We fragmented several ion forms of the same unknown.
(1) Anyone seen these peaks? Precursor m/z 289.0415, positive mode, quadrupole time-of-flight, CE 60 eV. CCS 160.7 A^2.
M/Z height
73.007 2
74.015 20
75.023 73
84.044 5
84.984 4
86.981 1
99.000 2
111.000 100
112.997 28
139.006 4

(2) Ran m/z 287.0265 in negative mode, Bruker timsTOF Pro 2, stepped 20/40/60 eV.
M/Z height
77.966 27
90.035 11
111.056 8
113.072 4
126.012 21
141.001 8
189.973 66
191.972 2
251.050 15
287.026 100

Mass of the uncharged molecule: 288.0342 from 289.0415 as [M+H]+; 288.0338 from 287.0265 as [M-H]-.
Best-fit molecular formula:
C11H13ClN2O3S
Assign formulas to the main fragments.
from the [M-H]- precursor, 251.050 C11H11N2O3S-; 189.973 C6H5ClNO2S-; 141.001 C6H5O2S-; 111.056 C5H7N2O-; 77.966 NO2S-
What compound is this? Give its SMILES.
c1(Cl)ccccc1S(=O)(=O)NCC1CCC(=O)N1
